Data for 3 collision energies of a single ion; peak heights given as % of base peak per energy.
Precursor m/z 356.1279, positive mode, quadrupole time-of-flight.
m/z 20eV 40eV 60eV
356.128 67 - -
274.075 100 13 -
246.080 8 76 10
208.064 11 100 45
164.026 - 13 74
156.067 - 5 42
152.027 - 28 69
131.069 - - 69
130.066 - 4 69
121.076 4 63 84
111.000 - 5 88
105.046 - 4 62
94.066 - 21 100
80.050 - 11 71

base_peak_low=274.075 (C14H13ClN3O+); base_peak_high=94.066 (C6H8N+)
1. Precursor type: [M+H]+
2. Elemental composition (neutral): C18H18ClN5O
3. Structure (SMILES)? Cc1cc(NC(=O)C2CC2c2cnn(C)c2)nn1-c1cccc(Cl)c1
4. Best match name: (1R,2R)-N-[1-(3-chlorophenyl)-5-methyl-1H-pyrazol-3-yl]-2-(1-methyl-1H-pyrazol-4-yl)cyclopropane-1-carboxamide
